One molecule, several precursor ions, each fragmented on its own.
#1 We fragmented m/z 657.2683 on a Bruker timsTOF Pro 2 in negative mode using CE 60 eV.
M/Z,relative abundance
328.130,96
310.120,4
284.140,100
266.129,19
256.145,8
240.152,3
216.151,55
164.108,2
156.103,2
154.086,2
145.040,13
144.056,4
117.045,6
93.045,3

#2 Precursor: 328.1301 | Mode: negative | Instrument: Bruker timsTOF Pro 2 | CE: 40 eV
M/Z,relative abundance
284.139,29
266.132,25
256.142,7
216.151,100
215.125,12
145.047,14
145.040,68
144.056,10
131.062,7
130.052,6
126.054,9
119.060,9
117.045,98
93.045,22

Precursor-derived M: 329.1378 from 657.2683 as [2M-H]-, 329.1374 from 328.1301 as [M-H]-.
1. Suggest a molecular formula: C17H19N3O4
2. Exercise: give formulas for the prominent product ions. from the [2M-H]- precursor, 328.130 C17H18N3O4-, 284.140 C16H18N3O2-, 266.129 C16H16N3O-, 256.145 C15H18N3O-, 145.040 C8H5N2O-
3. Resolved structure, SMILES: O=C(O)CCC1CCCN(C(=O)c2cnc3ccccn3c2=O)C1
